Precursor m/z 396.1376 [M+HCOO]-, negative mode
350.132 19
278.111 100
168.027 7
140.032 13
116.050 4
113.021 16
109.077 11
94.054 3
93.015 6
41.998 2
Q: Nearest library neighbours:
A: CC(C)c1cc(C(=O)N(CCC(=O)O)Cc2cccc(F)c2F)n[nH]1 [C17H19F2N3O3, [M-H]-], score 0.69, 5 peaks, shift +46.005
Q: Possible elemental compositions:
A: C17H19F2N3O3 (-0.1 ppm), C13H23F5NO2P (+2.1 ppm), C12H20ClF2N7O (+2.3 ppm), C12H22F5N3OS (-2.8 ppm), C20H21N3OS (-3.2 ppm); 34 CHNOPSFCl formulas within 5 ppm
Q: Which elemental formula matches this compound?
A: C17H19F2N3O3
Q: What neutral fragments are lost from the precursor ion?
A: CH2O2 (formic acid from the adduct) to 350.132
Q: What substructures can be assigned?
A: carboxylic acid; amide; benzene ring; pyrazole; aryl fluoride
Q: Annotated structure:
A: Cc1nn(C)c(C)c1C(=O)N(CCC(=O)O)Cc1ccc(F)c(F)c1
Q: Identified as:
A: 3-{N-[(3,4-difluorophenyl)methyl]-1-(1,3,5-trimethyl-1H-pyrazol-4-yl)formamido}propanoic acid
Q: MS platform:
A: Orbitrap ID-X, MSn scans merged into one pseudo-MS2
Q: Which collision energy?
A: NCE 20/30/40/60 merged
